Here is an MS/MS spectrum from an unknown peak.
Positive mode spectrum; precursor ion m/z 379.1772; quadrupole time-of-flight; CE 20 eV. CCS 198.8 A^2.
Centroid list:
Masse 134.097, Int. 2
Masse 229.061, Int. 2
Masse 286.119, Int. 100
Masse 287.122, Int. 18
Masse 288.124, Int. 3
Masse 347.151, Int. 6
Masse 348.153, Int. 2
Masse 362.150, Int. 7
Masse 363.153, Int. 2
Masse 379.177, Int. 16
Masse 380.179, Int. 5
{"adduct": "[M+H]+", "formula": "C21H22N4O3", "smiles": "COC(=O)c1cc(C(=O)NC(C)CNc2ccccc2)n(-c2ccccc2)n1", "name": "methyl 1-phenyl-5-{[1-(phenylamino)propan-2-yl]carbamoyl}-1H-pyrazole-3-carboxylate"}
